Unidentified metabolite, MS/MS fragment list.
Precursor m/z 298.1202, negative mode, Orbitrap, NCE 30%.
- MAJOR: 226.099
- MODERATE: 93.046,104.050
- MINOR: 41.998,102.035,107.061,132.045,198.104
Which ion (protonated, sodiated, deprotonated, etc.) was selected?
[M-H]-
From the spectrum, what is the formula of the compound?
C16H17N3O3
In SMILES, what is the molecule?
Cc1cc(C(=O)N(CCC(=O)O)Cc2ccccc2)ncn1
